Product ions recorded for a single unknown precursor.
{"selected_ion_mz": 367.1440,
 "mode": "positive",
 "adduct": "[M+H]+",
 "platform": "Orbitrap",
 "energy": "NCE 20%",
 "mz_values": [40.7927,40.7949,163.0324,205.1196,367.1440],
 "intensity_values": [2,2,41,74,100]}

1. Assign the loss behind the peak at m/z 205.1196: C8H6N2S
2. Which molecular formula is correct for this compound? C17H18N8S
3. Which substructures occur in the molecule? tertiary amine; piperazine; thiophene; pyrazole
4. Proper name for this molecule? 1-{[3-(THIOPHEN-2-YL)-1H-PYRAZOL-4-YL]METHYL}-4-{[1,2,4]TRIAZOLO[4,3-B]PYRIDAZIN-7-YL}PIPERAZINE
5. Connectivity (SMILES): c1csc(-c2[nH]ncc2CN2CCN(c3cnn4cnnc4c3)CC2)c1
